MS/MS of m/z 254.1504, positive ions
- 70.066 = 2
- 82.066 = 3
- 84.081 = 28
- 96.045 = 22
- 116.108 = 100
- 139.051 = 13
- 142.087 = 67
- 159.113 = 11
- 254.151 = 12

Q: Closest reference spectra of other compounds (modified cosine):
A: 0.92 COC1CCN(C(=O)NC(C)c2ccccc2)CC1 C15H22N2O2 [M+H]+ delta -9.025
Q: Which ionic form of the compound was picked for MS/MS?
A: [M+H]+
Q: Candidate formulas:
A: C12H19N3O3 (+1.9 ppm), C9H20FN3O4 (-2.6 ppm), C10H21F2N3S (+2.8 ppm); 9 CHNOPSFCl formulas within 10 ppm
Q: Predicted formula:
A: C12H19N3O3
Q: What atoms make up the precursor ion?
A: C12H20N3O3+
Q: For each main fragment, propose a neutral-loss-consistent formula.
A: 159.113 C7H15N2O2+, 142.087 C7H12NO2+, 139.051 C6H7N2O2+, 116.108 C6H14NO+, 96.045 C5H6NO+, 84.081 C5H10N+, 82.066 C5H8N+
Q: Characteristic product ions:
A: 84.081 = tetrahydropyridinium (piperidine type)
Q: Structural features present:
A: methoxy; urea; piperidine
Q: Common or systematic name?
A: 3-methoxy-N-[(5-methyl-1,3-oxazol-4-yl)methyl]piperidine-1-carboxamide
Q: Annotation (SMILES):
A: COC1CCCN(C(=O)NCc2ncoc2C)C1
Q: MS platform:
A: Bruker timsTOF Pro 2
Q: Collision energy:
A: 20 eV
Q: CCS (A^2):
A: 154.9
